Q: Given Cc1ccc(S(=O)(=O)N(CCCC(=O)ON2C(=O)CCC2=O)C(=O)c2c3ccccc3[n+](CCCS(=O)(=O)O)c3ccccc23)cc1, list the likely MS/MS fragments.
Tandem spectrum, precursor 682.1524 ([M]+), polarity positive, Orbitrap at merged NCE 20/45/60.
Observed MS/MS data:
91.054, 10
109.065, 9
123.011, 27
180.081, 36
196.076, 12
205.076, 96
206.060, 16
208.076, 100
218.084, 15
231.092, 23
244.100, 10
245.107, 35
272.095, 12
301.077, 11
317.071, 23
327.080, 38
